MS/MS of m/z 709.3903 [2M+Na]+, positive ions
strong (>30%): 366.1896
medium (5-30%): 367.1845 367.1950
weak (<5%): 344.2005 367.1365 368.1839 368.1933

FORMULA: C18H25N5O2
FRAGMENTS: 366.1896 C18H25N5NaO2+
INSTRUMENT: Bruker timsTOF Pro 2
COLLISION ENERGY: 40 eV
CCS: 267.1
